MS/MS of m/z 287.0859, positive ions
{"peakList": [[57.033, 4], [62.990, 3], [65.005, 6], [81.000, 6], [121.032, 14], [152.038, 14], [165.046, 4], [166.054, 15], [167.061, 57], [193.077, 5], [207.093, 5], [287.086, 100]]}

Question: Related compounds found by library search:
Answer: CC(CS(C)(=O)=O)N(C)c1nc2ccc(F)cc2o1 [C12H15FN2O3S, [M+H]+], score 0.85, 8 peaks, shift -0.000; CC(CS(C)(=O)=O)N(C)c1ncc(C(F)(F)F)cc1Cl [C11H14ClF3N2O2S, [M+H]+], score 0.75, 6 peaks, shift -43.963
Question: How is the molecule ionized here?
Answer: [M+H]+
Question: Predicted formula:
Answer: C12H15FN2O3S
Question: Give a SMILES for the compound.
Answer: CC(CS(C)(=O)=O)N(C)c1nc2c(F)cccc2o1
Question: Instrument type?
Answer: Orbitrap ID-X
Question: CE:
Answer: merged NCE 20/45/60
